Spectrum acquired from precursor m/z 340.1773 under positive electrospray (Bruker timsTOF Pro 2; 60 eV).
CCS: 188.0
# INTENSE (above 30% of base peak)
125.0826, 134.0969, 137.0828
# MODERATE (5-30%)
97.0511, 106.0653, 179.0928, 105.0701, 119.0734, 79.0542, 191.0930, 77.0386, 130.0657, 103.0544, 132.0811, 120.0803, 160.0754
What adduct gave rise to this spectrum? [M+H]+. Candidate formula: C18H21N5O2. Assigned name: 1-(3-ethylphenyl)-4-{4H,5H,6H,7H-[1,2,4]triazolo[1,5-a]pyrimidine-4-carbonyl}pyrrolidin-2-one. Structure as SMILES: CCc1cccc(N2CC(C(=O)N3CCCn4ncnc43)CC2=O)c1.
